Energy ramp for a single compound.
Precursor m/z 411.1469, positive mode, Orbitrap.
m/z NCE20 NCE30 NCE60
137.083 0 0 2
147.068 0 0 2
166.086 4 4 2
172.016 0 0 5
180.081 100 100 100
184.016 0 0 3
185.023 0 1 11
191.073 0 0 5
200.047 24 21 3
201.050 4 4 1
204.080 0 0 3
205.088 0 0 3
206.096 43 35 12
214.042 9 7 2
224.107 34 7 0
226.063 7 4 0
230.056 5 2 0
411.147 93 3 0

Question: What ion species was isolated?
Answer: [M+H]+
Question: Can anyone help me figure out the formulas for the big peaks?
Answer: 224.107 C15H14NO+; 206.096 C15H12N+; 200.047 C9H11ClNO2+; 180.081 C13H10N+
Question: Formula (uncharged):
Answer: C23H23ClN2O3
Question: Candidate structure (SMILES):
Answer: COc1cc(NCC(O)Cn2c3ccccc3c3ccccc32)c(OC)cc1Cl
